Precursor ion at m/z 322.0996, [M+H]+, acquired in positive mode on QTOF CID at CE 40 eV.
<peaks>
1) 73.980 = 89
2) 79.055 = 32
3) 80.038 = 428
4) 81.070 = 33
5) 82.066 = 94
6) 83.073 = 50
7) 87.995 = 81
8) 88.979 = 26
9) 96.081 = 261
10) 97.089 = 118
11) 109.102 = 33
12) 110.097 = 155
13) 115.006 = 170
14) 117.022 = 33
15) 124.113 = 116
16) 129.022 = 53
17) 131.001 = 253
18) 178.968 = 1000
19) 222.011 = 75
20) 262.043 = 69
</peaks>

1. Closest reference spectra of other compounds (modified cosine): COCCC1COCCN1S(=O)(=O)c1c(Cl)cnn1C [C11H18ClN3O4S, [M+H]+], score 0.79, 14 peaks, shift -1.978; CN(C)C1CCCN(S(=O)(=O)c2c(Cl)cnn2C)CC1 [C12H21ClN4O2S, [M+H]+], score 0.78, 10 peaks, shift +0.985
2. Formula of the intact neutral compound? C12H20ClN3O3S
3. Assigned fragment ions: 178.968 C4H4ClN2O2S+, 96.081 C6H10N+, 80.038 C4H4N2+
4. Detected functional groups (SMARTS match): alcohol; sulfonamide; piperidine; pyrazole; aryl chloride
5. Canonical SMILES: CCC1(CO)CCCN(S(=O)(=O)c2c(Cl)cnn2C)C1
